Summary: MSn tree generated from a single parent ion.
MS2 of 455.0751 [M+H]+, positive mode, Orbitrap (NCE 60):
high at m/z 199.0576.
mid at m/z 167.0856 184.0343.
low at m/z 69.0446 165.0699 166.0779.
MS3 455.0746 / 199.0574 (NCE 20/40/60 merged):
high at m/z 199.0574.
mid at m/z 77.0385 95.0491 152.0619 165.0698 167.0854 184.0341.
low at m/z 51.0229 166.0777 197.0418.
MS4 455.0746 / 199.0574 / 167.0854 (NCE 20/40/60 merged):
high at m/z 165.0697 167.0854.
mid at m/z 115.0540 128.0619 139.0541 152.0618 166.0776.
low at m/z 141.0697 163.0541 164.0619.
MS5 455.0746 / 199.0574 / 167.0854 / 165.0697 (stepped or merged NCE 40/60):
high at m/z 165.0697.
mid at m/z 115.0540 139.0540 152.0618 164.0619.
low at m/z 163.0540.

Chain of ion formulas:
C24H21Cl2N2OS+, minus C11H10Cl2N2O gives C13H11S+, minus S gives C13H11+, minus H2 gives C13H9+
- Elemental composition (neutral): C24H20Cl2N2OS
- Translate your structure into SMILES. Clc1ccc(C(Cn2ccnc2)OCc2ccc(Sc3ccccc3)cc2)c(Cl)c1
- What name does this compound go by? Fenticonazole
